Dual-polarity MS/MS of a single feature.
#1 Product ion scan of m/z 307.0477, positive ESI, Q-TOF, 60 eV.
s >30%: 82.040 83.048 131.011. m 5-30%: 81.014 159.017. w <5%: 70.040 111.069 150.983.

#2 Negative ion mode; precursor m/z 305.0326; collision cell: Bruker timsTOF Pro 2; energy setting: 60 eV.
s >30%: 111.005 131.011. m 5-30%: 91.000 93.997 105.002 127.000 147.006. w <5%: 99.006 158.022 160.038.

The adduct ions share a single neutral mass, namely 306.0404 from 307.0477 as [M+H]+; 306.0399 from 305.0326 as [M-H]-.
Give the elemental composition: C10H9F3N4O2S
Can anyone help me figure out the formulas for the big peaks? from the [M-H]- precursor, 131.011 C6H2F3-; 111.005 C6HF2-; 93.997 CH4NO2S-
SMILES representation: CN(Cc1nnc[nH]1)S(=O)(=O)c1cc(F)c(F)c(F)c1
Annotated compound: 3,4,5-trifluoro-N-methyl-N-[(4H-1,2,4-triazol-3-yl)methyl]benzene-1-sulfonamide
